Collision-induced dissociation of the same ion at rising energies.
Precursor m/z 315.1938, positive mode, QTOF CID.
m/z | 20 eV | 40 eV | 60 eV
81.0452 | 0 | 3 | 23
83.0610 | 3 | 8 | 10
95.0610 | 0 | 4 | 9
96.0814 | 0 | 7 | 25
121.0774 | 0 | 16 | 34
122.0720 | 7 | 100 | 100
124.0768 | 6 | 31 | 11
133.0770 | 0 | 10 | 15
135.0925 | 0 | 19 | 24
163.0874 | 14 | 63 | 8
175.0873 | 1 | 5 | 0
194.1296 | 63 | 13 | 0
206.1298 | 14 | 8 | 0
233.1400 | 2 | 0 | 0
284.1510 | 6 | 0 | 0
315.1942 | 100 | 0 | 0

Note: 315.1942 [C16H23N6O+] is the top peak at low CE, replaced by 122.0720 [C6H8N3+] once the energy is high.
Question: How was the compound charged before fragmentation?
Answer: [M+H]+
Question: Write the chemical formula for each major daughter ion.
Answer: 206.1298 C11H16N3O+; 194.1296 C10H16N3O+; 163.0874 C9H11N2O+; 135.0925 C8H11N2+; 133.0770 C8H9N2+; 124.0768 C7H10NO+; 122.0720 C6H8N3+; 121.0774 C7H9N2+
Question: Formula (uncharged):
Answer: C16H22N6O
Question: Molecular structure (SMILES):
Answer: Cc1nccc(NCC2CCC(=O)N(C)C2c2nccn2C)n1
